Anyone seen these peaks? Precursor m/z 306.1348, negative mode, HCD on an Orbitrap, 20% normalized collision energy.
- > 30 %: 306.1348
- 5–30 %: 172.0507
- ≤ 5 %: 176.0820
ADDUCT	[M-H]-
NEUTRAL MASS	307.1433
CANDIDATE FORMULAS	C12H17F4N5 (+0.2 ppm), C14H23F2NO2S (+1.0 ppm), C9H21N7O3S (-1.9 ppm), C10H22N5O4P (+3.7 ppm), C17H17N5O (-4.0 ppm); 13 CHNOPSFCl formulas within 5 ppm
FORMULA	C17H17N5O
FRAGMENTS	172.0507 C9H6N3O-
SMILES	Cc1cc(C(=O)NCc2nc3ccccc3[nH]2)nc(C2CC2)n1
